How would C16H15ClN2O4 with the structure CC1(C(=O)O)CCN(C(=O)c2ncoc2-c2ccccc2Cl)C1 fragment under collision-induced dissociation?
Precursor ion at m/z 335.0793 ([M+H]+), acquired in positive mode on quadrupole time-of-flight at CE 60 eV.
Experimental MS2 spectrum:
> 111.001	24 "C6H4Cl+"
> 114.035	4 "C8H4N+"
> 115.043	5 "C8H5N+"
> 123.001	39
> 138.996	85
> 143.037	3
> 150.011	100 "C8H5ClN+"
> 178.006	5 "C9H5ClNO+"
CCS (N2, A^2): 167.7
